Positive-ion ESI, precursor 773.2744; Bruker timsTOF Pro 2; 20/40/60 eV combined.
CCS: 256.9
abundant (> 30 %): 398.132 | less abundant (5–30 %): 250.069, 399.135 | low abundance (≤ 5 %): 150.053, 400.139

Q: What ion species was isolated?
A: [2M+Na]+
Q: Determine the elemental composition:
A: C18H21N3O6
Q: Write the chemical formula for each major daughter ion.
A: 398.132 C18H21N3NaO6+; 150.053 C6H9NNaO2+
Q: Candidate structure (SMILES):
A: COc1ccc(-c2noc(CCC(=O)N3CCOC(CC(=O)O)C3)n2)cc1
